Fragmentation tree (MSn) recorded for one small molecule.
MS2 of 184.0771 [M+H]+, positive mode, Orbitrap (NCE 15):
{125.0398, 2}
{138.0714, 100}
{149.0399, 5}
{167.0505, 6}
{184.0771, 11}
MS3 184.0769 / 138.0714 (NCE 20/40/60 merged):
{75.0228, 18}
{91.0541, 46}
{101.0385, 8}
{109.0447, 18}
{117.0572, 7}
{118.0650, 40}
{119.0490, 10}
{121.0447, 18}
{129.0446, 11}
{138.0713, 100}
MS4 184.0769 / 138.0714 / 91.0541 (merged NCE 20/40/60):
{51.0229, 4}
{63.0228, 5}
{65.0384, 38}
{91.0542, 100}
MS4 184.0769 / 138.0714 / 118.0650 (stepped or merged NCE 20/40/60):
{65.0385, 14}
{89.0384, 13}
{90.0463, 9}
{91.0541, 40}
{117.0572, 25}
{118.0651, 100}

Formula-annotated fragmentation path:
C9H11FNO2+, minus CH2O2 gives C8H9FN+, minus CH2FN gives C7H7+
C9H11FNO2+, minus CH2O2 gives C8H9FN+, minus FH gives C8H8N+
Anyone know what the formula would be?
C9H10FNO2
Elucidated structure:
c1(F)ccc(CC(N)C(=O)O)cc1
Title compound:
p-FLUOROPHENYLALANINE
